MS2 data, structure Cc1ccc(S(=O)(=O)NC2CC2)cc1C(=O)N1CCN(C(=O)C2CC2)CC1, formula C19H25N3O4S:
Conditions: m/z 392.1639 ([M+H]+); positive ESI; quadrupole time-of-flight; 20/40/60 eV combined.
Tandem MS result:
**30-100%** 238.054, 324.139, 392.165
**5-30%** 118.042, 131.077
**0-5%** 89.039, 90.047, 91.055, 129.071, 130.065, 146.097, 183.012
Collision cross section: 184.7
